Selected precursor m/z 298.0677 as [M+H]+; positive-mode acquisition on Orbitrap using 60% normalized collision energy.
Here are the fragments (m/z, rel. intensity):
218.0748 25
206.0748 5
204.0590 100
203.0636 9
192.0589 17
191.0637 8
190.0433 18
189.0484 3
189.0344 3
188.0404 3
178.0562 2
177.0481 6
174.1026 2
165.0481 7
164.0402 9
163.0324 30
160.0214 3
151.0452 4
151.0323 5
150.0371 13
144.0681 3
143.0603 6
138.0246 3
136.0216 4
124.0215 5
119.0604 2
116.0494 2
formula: C12H15N3O2S2
smiles: Cc1nc(N2CC(S(C)(=O)=O)C2)c2c(C)csc2n1
